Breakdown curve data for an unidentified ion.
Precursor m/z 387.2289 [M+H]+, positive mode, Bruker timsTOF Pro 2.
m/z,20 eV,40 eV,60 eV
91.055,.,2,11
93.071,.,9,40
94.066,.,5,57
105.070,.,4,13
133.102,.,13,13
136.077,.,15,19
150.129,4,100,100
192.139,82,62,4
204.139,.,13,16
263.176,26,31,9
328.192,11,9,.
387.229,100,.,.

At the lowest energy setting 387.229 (C22H31N2O4+) is the base peak; at the highest, 150.129 (C10H16N+) is.
Fragments	328.192 C20H26NO3+, 263.176 C15H23N2O2+, 204.139 C13H18NO+, 192.139 C12H18NO+, 150.129 C10H16N+, 136.077 C8H10NO+, 133.102 C10H13+, 105.070 C8H9+
Formula	C22H30N2O4
Smiles	COc1ccc(OCCNC(=O)C23CC4CC(CC(NC(C)=O)(C4)C2)C3)cc1
